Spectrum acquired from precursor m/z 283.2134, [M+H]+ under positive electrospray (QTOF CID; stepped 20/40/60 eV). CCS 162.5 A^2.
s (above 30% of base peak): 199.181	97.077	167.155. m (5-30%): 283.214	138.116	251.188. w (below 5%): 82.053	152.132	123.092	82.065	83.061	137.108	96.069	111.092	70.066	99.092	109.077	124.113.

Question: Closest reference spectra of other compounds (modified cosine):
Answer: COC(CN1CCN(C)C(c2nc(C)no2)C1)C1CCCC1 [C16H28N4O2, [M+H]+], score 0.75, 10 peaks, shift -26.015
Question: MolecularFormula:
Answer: C14H26N4O2
Question: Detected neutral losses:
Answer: CH4O (methanol) to 251.188
Question: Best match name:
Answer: 4-(2-methoxy-2-methylbutyl)-1-methyl-2-(3-methyl-1,2,4-oxadiazol-5-yl)piperazine
Question: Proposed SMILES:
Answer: CCC(C)(CN1CCN(C)C(c2nc(C)no2)C1)OC
